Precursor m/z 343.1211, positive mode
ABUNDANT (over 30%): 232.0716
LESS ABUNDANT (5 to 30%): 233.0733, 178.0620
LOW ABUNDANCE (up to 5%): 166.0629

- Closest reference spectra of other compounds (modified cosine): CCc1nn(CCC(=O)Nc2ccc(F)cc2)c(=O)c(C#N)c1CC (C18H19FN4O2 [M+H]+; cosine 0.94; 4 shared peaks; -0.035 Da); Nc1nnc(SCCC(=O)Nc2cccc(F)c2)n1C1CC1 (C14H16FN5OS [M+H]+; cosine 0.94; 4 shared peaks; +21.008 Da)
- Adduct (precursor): [M+H]+
- Molecular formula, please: C17H15FN4O3
- Write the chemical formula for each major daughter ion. 232.0716 C11H10N3O3+
- What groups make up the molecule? amide; nitrile; benzene ring; pyrimidine; aryl fluoride
- SMILES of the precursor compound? N#Cc1cn(C2CC2)c(=O)n(CCC(=O)Nc2cccc(F)c2)c1=O
- Instrument: Bruker timsTOF Pro 2
- Energy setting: 20 eV
- CCS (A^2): 185.5
